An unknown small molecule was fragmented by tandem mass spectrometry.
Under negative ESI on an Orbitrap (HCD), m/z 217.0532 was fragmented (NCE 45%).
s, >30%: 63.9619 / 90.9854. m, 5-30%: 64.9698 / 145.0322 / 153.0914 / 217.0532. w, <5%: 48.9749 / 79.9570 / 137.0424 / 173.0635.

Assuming [M-H]-, subtracting the adduct gives 217.0532 + 1.0073 = 218.0605 Da for the neutral.
Candidate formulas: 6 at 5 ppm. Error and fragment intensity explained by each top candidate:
C10H15FS2 +2.5 ppm, 1%
C9H14O4S -3.7 ppm, 100%
C7H8F2N4O2 -4.8 ppm, 7%
Anyone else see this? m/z 63.9619 fits O2S- from C9H14O4S but nothing from C7H8F2N4O2.
Of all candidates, C9H14O4S explains the product ions best (-3.7 ppm, RDBE 3).
Peak-by-peak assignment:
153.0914 C9H13O2-, loss of sulfur dioxide (O2S)
145.0322 C6H9O2S-, loss of C3H4O2
90.9854 C2H3O2S-, loss of C7H10O2
64.9698 HO2S-, loss of C9H12O2
63.9619 O2S-, loss of C9H13O2
Parts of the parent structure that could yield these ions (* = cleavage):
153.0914 *C1CCC(*)CC(C)(C(=O)O)C1
145.0322 *CC1CCC(C*)S1(=O)=O
Output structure CC1(C(=O)O)CC2CCC(C1)S2(=O)=O, formula C9H14O4S.
